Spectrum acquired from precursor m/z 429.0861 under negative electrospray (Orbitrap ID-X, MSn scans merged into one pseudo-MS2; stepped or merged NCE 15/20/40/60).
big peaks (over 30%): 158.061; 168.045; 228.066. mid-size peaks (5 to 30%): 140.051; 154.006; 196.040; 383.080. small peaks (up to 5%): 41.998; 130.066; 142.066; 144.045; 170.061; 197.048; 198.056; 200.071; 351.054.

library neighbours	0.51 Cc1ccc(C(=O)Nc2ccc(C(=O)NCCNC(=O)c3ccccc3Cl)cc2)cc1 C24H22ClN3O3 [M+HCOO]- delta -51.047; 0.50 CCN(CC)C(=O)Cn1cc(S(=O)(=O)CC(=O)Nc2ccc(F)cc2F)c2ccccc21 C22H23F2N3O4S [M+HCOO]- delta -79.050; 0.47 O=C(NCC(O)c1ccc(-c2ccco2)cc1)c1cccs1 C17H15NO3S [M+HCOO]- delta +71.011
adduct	[M+HCOO]-
candidate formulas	C20H17ClN2O4 (+0.6 ppm), C14H18F2O10 (+2.8 ppm), C13H19ClF6N2S (+4.5 ppm); 86 CHNOPSFCl formulas within 5 ppm
formula	C20H17ClN2O4
fragments	383.080 C20H16ClN2O4-; 228.066 C13H10NO3-; 196.040 C12H6NO2-; 168.045 C11H6NO-; 158.061 C10H8NO-; 154.006 C7H5ClNO-; 140.051 C10H6N-; 41.998 CNO-
diagnostic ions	41.998 = cyanate
groups	ester, amide, methoxy, benzene ring, pyridine, aryl chloride
name	Rebamipide methyl ester
smiles	COC(=O)C(Cc1cc(=O)[nH]c2ccccc12)NC(=O)c1ccc(Cl)cc1
